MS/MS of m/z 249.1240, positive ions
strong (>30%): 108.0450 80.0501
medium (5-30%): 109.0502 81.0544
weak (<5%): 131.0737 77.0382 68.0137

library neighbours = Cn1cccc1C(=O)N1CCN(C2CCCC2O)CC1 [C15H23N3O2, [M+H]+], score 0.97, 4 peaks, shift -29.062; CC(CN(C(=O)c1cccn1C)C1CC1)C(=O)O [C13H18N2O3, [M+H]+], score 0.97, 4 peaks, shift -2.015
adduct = [M+H]+
candidate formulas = C13H16N2O3 (+2.5 ppm), C11H18F2N2S (+3.4 ppm), C11H21O4P (-4.1 ppm), C12H21ClO3 (-4.8 ppm), C8H16F4N2O2 (+7.8 ppm); 11 CHNOPSFCl formulas within 10 ppm
formula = C13H16N2O3
smiles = Cc1cc(O)nc(C(=O)N2CC(O)(C3CC3)C2)c1
name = 6-(3-cyclopropyl-3-hydroxyazetidine-1-carbonyl)-4-methylpyridin-2-ol
instrument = Bruker timsTOF Pro 2
collision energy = 60 eV
ccs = 158.1
